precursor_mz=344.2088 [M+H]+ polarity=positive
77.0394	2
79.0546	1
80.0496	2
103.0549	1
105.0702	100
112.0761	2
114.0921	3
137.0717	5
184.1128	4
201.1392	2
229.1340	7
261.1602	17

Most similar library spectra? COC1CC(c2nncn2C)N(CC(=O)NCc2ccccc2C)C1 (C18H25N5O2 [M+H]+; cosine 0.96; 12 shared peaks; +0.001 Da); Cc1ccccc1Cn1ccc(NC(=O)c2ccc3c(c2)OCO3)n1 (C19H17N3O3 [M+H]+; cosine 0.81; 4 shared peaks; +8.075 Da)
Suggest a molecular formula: C18H25N5O2
Annotation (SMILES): COC1CC(c2nncn2C)N(CC(=O)NCc2cccc(C)c2)C1
Instrument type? Bruker timsTOF Pro 2
Collision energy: 40 eV
Collision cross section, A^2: 190.0
